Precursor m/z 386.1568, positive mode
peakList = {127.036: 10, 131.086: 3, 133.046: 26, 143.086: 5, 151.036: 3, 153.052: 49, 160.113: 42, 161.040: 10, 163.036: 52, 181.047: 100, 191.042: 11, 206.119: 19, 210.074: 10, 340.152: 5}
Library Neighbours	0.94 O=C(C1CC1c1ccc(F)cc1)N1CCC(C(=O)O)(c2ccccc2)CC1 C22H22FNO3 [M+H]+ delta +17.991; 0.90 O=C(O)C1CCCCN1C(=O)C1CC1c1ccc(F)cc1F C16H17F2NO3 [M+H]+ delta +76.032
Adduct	[M+H]+
Formula	C22H21F2NO3
Precursor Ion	C22H22F2NO3+
Fragments	181.047 C10H7F2O+, 163.036 C10H5F2+, 153.052 C9H7F2+
Name	1-[2-(2,3-difluorophenyl)cyclopropanecarbonyl]-4-phenylpiperidine-4-carboxylic acid
Smiles	O=C(C1CC1c1cccc(F)c1F)N1CCC(C(=O)O)(c2ccccc2)CC1
Instrument	Bruker timsTOF Pro 2
Collision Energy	40 eV
Ccs	190.0
